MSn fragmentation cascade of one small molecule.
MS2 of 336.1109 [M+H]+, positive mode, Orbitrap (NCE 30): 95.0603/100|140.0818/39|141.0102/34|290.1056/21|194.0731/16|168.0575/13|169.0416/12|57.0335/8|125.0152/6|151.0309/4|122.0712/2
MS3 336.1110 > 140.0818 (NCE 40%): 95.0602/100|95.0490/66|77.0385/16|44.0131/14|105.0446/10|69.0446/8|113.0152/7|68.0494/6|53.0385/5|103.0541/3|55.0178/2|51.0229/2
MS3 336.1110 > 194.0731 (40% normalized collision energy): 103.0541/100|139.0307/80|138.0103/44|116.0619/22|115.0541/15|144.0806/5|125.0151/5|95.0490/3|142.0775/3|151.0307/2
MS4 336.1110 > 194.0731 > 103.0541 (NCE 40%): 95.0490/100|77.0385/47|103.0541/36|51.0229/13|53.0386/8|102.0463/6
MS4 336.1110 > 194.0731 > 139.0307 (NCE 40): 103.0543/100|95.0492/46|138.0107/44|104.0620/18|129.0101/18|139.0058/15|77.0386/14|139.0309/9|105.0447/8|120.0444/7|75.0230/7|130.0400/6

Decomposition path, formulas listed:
C16H19ClN3O3+ -(C10H9ClO2)-> C6H10N3O+
C16H19ClN3O3+ -(C5H6N2O3)-> C11H13ClN+ -(C3H5N)-> C8H8Cl+
{"formula": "C16H18ClN3O3", "smiles": "c1cc(C(CC)(NC(=O)C(C)n2cccn2)C(=O)O)ccc1Cl"}
